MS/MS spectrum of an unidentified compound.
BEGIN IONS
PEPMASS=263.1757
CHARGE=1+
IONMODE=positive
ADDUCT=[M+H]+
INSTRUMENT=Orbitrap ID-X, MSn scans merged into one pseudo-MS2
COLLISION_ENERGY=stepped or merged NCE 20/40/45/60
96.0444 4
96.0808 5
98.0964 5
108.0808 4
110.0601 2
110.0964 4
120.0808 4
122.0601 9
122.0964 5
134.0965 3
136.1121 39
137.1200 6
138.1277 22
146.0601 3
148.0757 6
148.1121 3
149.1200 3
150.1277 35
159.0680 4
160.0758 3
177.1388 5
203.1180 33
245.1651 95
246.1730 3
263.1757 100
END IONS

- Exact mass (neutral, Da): 262.1681
- What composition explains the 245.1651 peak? C15H21N2O+
- What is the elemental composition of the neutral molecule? C15H22N2O2
- Equivalents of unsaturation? 6
- Natural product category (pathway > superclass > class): Alkaloids > Lysine alkaloids
- Functional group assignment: lactam; piperidine
- Name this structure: Oxysophocarpine
- SMILES: C1C=CC(=O)N2CC3CCC[N+]4([O-])CCCC(C12)C34
